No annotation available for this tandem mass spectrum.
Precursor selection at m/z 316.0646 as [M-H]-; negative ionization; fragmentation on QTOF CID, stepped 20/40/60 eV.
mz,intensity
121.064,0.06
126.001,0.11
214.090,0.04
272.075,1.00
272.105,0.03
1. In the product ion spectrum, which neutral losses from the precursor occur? CO2 (carbon dioxide) to 272.075
2. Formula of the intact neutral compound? C16H15NO4S
3. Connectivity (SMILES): CC(NC(=O)c1ccc(C(=O)O)s1)C1COc2ccccc21
